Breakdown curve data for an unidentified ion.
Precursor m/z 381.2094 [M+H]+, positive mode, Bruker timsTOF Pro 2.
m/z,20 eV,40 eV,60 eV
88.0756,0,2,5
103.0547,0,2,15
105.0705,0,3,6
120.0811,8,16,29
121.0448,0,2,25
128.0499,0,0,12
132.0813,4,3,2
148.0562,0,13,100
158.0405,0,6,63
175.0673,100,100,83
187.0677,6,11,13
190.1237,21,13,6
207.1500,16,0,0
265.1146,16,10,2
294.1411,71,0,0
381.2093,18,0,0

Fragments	294.1411 C18H17FN3+, 207.1500 C12H19N2O+, 190.1237 C12H16NO+, 187.0677 C11H8FN2+, 175.0673 C10H8FN2+, 158.0405 C10H5FN+, 128.0499 C9H6N+, 120.0811 C8H10N+
Formula	C22H25FN4O
Smiles	Fc1ccc(-c2n[nH]cc2CNCC(c2ccccc2)N2CCOCC2)cc1
